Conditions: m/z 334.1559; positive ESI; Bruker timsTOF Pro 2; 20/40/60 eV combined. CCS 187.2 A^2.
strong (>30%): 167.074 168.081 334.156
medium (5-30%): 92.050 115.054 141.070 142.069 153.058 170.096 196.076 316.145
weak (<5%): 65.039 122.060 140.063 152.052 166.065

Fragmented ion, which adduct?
[M+H]+
Mass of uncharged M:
333.1477
Major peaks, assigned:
316.145 C20H18N3O+; 196.076 C13H10NO+; 170.096 C12H12N+; 168.081 C12H10N+; 167.074 C12H9N+; 153.058 C11H7N+; 92.050 C6H6N+
Give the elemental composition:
C20H19N3O2
Please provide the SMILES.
COc1ccc(C)nc1NC(=O)c1cncc(-c2ccc(C)cc2)c1
